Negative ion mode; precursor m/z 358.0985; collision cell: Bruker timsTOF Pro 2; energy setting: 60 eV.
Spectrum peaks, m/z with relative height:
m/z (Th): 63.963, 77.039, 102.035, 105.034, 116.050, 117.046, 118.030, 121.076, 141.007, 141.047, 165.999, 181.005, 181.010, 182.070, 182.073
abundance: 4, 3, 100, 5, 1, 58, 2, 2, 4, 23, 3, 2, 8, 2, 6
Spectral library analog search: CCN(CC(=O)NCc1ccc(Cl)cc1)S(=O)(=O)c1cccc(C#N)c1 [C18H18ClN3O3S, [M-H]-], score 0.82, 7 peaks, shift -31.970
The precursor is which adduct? [M-H]-
If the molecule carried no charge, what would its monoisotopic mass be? 359.1052
Formula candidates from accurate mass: C16H17N5O3S (+1.6 ppm), C18H18ClF4N (-1.7 ppm), C17H18N3O4P (+6.4 ppm), C13H27ClNO4PS (-8.1 ppm), C14H27Cl2NO3S (-8.6 ppm); 93 CHNOPSFCl formulas within 10 ppm
Which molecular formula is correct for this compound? C16H17N5O3S
What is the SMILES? N#Cc1ccccc1S(=O)(=O)N1CCCC(c2cc(C(N)=O)[nH]n2)C1
